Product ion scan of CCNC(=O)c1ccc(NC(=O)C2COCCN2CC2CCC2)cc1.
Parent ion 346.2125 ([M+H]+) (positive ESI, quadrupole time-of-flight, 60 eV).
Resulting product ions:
86.0605 [1000] [C4H8NO+] 154.1233 [363] [C9H16NO+] 120.0450 [171] [C7H6NO+] 92.0501 [40] [C6H6N+] 94.0658 [25] [C6H8N+]
